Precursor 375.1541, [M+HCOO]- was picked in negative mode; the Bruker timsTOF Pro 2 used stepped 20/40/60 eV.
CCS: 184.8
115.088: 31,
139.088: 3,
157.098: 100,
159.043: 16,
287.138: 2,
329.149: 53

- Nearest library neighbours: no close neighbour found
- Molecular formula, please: C16H21F3N2O2
- Major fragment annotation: 329.149 C16H20F3N2O2-; 157.098 C7H13N2O2-; 115.088 C5H11N2O-
- SMILES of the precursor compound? N(C(C)=O)C(C(=O)NCCc1ccc(C(F)(F)F)cc1)C(C)C
